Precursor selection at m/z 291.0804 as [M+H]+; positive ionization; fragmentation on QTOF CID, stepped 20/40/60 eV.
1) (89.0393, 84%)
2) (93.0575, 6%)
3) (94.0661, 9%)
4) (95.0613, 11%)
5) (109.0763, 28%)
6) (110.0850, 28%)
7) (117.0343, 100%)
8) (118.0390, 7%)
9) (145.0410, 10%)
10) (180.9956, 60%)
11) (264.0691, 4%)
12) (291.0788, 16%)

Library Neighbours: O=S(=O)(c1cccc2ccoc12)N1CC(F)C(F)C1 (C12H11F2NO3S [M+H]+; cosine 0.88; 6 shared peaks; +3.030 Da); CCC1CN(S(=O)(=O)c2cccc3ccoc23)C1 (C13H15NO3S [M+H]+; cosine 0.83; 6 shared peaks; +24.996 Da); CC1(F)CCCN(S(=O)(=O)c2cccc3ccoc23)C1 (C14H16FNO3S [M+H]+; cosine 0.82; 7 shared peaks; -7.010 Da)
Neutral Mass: 290.0725
Candidate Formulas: C11H15FN2O4S (-1.8 ppm), C14H14N2O3S (+2.1 ppm), C10H13F2N4O2P (-4.5 ppm), C14H11FN2O4 (+9.8 ppm); 54 CHNOPSFCl formulas within 10 ppm
Formula: C14H14N2O3S
Fragments: 180.9956 C8H5O3S+; 117.0343 C8H5O+; 89.0393 C7H5+
Rdbe: 9
Smiles: CC1(C)CC1(C#N)NS(=O)(=O)c1cccc2ccoc12
